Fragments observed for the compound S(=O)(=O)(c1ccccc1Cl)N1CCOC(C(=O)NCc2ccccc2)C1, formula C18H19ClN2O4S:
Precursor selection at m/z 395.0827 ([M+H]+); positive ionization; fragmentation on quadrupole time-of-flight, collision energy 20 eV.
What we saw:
s, 30-100%: 91.0547, 395.0838
m, 5-30%: 260.0147, 303.0207
CCS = 184.9
